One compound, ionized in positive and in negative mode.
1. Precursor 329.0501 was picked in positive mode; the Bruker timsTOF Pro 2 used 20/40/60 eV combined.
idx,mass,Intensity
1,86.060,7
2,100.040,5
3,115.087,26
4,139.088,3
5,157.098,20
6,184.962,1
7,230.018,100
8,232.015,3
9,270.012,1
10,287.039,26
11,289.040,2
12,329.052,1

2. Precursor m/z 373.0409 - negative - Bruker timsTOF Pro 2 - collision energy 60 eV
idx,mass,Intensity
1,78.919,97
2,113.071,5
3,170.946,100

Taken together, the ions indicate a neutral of 328.0428 from 329.0501 as [M+H]+; 328.0427 from 373.0409 as [M+HCOO]-.
FORMULA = C13H17BrN2O3
FRAGMENTS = from the [M+HCOO]- precursor, 170.946 C6H4BrO-, 113.071 C5H9N2O-, 78.919 Br-
SMILES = CC(=O)NCC(=O)NCC(C)Oc1ccccc1Br
